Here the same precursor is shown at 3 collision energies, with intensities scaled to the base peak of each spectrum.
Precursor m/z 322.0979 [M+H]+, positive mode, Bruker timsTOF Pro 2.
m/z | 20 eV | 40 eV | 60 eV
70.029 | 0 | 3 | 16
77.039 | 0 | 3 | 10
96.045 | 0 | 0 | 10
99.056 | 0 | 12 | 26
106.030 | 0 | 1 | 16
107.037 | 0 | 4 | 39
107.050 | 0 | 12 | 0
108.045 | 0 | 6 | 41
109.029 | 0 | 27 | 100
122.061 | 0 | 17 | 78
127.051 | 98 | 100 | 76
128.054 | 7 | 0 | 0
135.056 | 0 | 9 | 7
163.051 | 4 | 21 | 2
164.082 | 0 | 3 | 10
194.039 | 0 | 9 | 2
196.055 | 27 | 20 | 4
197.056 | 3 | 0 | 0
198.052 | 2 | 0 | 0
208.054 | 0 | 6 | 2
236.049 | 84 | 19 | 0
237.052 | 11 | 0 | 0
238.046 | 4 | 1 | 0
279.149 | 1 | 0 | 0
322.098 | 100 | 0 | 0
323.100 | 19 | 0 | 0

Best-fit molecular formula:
C13H15N5O3S
Enter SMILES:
Cc1occc1-c1nnc(SCC(=O)N2CCNC2=O)n1C
